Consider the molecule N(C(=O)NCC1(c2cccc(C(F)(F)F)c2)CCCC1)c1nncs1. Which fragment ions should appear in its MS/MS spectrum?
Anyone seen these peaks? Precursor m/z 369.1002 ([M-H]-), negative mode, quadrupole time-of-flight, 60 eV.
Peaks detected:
strong (>30%): 66.0105 99.9977
medium (5-30%): 72.9866
